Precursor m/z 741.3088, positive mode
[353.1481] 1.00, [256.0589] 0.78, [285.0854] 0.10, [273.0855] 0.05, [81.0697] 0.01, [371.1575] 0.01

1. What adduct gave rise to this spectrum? [2M+H]+
2. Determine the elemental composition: C18H21F3N2O3
3. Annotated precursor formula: C36H43F6N4O6+
4. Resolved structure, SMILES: O=C1CCCN1c1cc(C(=O)N2CCC(C)(O)CC2)cc(C(F)(F)F)c1
5. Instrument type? Bruker timsTOF Pro 2
6. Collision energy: 60 eV
7. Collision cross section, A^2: 255.7
